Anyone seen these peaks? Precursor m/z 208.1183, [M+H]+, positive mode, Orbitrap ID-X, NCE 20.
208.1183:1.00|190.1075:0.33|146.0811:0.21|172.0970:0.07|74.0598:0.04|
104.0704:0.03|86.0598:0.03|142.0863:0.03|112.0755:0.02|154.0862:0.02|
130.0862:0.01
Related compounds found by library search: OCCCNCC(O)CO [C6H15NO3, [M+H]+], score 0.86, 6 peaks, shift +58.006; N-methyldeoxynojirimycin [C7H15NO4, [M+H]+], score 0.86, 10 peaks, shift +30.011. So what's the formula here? C8H17NO5. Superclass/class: Piperidines. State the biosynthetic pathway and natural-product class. Alkaloids; Ornithine alkaloids; Pyrrolidine alkaloids. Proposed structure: C1(CO)C(O)C(O)C(O)CN1CCO. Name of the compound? Miglitol. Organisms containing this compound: Hintonia latiflora.
